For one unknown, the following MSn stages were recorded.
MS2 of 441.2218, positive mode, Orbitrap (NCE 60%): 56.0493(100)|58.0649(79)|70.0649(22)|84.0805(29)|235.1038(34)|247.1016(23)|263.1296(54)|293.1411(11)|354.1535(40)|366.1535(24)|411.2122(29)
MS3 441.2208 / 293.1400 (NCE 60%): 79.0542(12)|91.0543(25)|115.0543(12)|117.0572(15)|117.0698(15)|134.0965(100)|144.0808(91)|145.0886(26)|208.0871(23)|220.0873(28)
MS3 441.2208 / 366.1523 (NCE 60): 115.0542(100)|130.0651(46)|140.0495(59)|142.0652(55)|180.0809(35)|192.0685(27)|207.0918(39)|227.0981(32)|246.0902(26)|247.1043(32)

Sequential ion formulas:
C23H27F2N6O+, minus C3H9NO gives C20H18F2N5+
Adduct: [M+H]+. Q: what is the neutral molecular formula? C23H26F2N6O. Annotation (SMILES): N#Cc1ccnc(Nc2cc(C3CCN(C4COC4)CC3)cc(N3CCC(F)(F)C3)n2)c1.
